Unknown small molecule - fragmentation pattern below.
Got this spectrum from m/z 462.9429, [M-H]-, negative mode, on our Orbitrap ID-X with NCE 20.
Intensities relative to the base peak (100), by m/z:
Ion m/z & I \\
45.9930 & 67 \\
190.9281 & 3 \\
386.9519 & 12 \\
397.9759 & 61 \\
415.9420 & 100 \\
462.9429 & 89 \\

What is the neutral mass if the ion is [M-H]-? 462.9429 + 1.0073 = 463.9502 Da.
Within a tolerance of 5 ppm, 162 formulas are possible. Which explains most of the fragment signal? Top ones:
C19H7ClF2N2O4S2 -0.4 ppm, 100%
C11H9Cl2F3N6O3S2 -1.1 ppm, 100%
C13H4Cl2F6N4O4 -2.6 ppm, 100%
Coverage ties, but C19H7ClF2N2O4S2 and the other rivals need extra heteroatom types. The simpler C13H4Cl2F6N4O4 is right (-2.6 ppm; RDBE 10).
Peak-by-peak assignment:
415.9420 C13H2Cl2F6N3O2-, loss of HNO2
397.9759 C13H3ClF6N3O3-, loss of ClNO
386.9519 C13H3Cl2F6N2O-, loss of N2O3
45.9930 NO2-, loss of C13H3Cl2F6N3O2
The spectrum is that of Fluazinam, C13H4Cl2F6N4O4, SMILES O=[N+]([O-])c1cc(C(F)(F)F)c(Cl)c([N+](=O)[O-])c1Nc1ncc(C(F)(F)F)cc1Cl.
